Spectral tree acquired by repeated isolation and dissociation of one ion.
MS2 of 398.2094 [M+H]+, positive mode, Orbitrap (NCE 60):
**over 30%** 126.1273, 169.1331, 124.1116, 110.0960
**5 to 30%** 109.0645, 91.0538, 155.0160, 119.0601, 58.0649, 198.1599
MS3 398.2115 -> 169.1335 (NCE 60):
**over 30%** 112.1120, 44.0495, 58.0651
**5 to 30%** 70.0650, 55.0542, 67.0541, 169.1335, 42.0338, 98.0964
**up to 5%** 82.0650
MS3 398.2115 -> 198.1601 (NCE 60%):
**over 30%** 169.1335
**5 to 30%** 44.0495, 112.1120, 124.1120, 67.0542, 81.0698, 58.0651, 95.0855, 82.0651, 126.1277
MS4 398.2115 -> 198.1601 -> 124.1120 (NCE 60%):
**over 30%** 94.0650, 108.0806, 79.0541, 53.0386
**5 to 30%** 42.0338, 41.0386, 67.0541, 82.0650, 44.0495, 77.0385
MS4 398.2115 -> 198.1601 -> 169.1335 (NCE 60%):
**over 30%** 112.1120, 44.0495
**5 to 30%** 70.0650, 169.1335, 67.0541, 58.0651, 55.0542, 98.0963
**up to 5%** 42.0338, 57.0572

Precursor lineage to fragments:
C19H32N3O4S+ -(C10H15NO3S)-> C9H17N2O+
C19H32N3O4S+ -(C9H12O3S)-> C10H20N3O+ -(C2H6N2O)-> C8H14N+
C19H32N3O4S+ -(C9H12O3S)-> C10H20N3O+ -(CH3N)-> C9H17N2O+
Formula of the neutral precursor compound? C19H31N3O4S. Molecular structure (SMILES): Cc1ccc(S(=O)(=O)NC(C(=O)NCC2(C)CCN(C)CC2)C(C)O)cc1.
